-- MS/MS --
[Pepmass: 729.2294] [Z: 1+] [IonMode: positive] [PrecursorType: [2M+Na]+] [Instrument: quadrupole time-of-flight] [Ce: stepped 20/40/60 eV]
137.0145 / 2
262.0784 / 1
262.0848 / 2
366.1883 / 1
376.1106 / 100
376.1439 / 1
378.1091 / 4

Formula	C19H19N3O2S
Smiles	CC(Sc1nccn1C)C(=O)Nc1ccc(Oc2ccccc2)cc1
